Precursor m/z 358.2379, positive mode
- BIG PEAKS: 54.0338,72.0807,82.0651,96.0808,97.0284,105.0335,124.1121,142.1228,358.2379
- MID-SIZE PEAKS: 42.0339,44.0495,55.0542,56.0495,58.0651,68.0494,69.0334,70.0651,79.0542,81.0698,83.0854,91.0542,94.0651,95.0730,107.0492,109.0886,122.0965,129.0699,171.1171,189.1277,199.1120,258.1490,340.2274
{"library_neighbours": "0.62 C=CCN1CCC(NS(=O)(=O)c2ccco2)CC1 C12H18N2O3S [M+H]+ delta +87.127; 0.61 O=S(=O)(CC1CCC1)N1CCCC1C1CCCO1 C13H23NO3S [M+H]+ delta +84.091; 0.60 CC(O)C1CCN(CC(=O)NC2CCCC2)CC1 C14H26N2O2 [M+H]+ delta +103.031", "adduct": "[M+H]+", "neutral_mass": "357.2304", "candidate_formulas": "C22H31NO3 (+0.6 ppm), C12H29F2N7O3 (+1.8 ppm), C19H32FNO4 (-2.6 ppm); 13 CHNOPSFCl formulas within 5 ppm", "formula": "C22H31NO3", "fragments": "142.1228 C8H16NO+, 124.1121 C8H14N+, 97.0284 C5H5O2+, 72.0807 C4H10N+, 54.0338 C3H4N+", "smiles": "CCN(CC)CC#CCOC(=O)C(O)(c1ccccc1)C1CCCCC1", "name": "oxybutynin", "instrument": "Orbitrap ID-X", "collision_energy": "NCE 30"}
